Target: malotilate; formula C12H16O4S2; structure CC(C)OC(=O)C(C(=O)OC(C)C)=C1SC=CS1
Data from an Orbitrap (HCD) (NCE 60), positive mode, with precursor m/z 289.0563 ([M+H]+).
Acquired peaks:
strong (>30%): 142.962
medium (5-30%): 70.995 114.967 186.952
weak (<5%): 84.974 170.957
